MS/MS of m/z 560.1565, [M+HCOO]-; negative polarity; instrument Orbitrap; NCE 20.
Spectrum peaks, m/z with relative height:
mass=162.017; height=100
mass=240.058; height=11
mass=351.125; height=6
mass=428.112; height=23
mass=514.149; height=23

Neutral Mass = 515.1587
Formula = C27H25ClF3N3O2
Groups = amide, nitrile, benzene ring, pyridine, trifluoromethyl, aryl chloride
Smiles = CC(NC(=O)C(C)(C)Oc1ccc(C(F)(F)F)cn1)C(Cc1ccc(Cl)cc1)c1cccc(C#N)c1
